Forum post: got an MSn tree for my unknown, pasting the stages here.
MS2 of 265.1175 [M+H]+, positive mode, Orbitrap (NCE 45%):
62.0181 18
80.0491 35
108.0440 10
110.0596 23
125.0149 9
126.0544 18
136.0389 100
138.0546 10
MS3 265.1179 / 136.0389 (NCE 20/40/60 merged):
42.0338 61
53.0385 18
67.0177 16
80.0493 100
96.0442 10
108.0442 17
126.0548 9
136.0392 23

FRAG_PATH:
C13H17N2O4+, minus C6H11NO2 gives C7H6NO2+
FORMULA: C13H16N2O4
SMILES: Cn1ccc(C(=O)N2CCC(C(=O)O)CC2)cc1=O
